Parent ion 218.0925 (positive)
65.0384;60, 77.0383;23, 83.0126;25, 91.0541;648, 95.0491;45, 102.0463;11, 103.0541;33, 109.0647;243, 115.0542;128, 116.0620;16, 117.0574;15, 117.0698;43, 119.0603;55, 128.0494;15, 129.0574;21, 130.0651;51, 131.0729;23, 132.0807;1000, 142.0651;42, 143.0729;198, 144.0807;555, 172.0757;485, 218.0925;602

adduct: [M+H]+
formula: C11H11N3O2
smiles: C(=O)(O)c1nnn(-c2cccc(C)c2)c1C
instrument: Orbitrap ID-X
collision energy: merged NCE 20/30/60
